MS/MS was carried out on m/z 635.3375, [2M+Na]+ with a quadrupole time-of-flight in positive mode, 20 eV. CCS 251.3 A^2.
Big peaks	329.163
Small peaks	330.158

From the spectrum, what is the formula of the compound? C17H23FN2O2
Annotated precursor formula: C34H46F2N4NaO4+
